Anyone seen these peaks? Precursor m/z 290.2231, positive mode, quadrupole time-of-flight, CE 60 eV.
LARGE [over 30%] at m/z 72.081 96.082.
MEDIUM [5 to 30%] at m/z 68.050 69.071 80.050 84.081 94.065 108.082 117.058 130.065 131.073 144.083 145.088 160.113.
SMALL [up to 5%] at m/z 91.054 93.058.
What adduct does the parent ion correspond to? [M+H]+
Molecular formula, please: C17H27N3O
Report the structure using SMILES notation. CCCNC(=O)CN1CCC(Nc2ccc(C)cc2)CC1
